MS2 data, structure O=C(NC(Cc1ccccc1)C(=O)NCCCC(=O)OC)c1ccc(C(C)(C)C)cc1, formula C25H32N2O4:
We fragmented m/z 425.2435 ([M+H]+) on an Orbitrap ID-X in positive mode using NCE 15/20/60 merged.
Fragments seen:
59.049:5[C3H7O+] 101.059:17[C5H9O2+] 118.086:67[C5H12NO2+] 146.073:3[C10H10O+] 161.096:100[C11H13O+] 280.169:18[C19H22NO+] 308.164:27[C20H22NO2+]
